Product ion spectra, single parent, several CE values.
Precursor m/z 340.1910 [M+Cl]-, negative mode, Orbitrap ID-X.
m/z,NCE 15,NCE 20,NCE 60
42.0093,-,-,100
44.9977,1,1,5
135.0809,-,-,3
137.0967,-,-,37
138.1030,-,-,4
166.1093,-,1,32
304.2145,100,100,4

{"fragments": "304.2145 C16H26N5O-; 166.1093 C7H12N5-; 137.0967 C9H13O-", "formula": "C16H27N5O", "smiles": "CC1CCCCC1CC(=O)N1CCCC(Cc2nn[nH]n2)C1"}
